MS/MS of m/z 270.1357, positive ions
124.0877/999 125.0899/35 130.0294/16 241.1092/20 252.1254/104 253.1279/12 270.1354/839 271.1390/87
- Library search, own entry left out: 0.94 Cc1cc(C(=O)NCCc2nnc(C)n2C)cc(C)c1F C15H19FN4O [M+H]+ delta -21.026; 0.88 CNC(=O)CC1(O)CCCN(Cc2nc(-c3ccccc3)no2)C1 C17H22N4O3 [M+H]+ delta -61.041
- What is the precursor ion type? [M+H]+
- Which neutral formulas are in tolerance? C11H16FN5O2 (-1.4 ppm), C14H15N5O (+2.8 ppm), C10H20FNO6 (+3.6 ppm), C13H20ClN3O (-4.0 ppm), C11H19N5OS (-9.7 ppm); 16 CHNOPSFCl formulas within 10 ppm
- Elemental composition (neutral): C14H15N5O
- Identify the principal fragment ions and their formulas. 252.1254 C14H14N5+, 124.0877 C6H10N3+
- Top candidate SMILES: Cn1c(C)nnc1CCNC(=O)c1cccc(C#N)c1
- Instrument: Bruker timsTOF Pro 2
- Collision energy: 20 eV
- CCS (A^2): 170.3
